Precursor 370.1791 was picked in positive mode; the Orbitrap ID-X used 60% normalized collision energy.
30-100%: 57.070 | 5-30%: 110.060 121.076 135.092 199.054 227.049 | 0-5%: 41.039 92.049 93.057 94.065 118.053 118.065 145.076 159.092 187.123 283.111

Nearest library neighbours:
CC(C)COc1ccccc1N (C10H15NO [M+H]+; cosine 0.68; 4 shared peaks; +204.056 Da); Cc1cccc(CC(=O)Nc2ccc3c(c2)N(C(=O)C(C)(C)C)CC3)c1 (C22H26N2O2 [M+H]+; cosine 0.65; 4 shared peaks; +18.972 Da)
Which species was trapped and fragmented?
[M+H]+
Molecular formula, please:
C17H27N3O4S
functional_groups:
amide; sulfonamide; pyridine; morpholine
Output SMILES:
C1CN(S(=O)(=O)CCN(Cc2ccccn2)C(=O)C(C)(C)C)CCO1
Title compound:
2,2-dimethyl-N-[2-(4-morpholinylsulfonyl)ethyl]-N-(2-pyridinylmethyl)propanamide
